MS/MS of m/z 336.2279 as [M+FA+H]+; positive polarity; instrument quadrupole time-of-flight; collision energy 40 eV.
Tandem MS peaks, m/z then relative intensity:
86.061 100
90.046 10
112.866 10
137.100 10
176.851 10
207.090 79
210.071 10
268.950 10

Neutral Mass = 289.2154
Formula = C17H27N3O
Smiles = CN(C(=O)CCc1ccncc1)C(C)(C)CN1CCCC1
